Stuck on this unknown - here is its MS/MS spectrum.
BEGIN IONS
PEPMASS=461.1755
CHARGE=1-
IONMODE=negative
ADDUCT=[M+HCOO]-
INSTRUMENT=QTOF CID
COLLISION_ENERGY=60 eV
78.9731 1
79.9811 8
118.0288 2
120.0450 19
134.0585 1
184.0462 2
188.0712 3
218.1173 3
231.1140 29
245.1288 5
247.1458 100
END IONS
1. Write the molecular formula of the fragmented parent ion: C23H29N2O6S-
2. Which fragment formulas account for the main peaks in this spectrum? 247.1458 C14H19N2O2-, 245.1288 C14H17N2O2-, 231.1140 C13H15N2O2-, 120.0450 C7H6NO-, 79.9811 H2NO2S-
3. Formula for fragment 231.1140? C13H15N2O2-
4. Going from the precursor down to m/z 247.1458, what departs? C9H10O4S
5. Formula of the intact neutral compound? C22H28N2O4S
6. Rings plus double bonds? 10
7. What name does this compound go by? N-(4-methoxybenzyl)-1-[(2-methylbenzyl)sulfonyl]piperidine-4-carboxamide
8. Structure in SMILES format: c1cc(CNC(=O)C2CCN(S(=O)(=O)Cc3ccccc3C)CC2)ccc1OC
